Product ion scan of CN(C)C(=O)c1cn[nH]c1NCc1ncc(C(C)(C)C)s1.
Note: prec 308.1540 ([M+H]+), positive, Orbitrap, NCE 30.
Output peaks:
DOMINANT (30-100%) | 263.096	154.068
INTERMEDIATE (5-30%) | 127.058
MINOR (0-5%) | 308.153	221.048	179.034	167.093	93.070
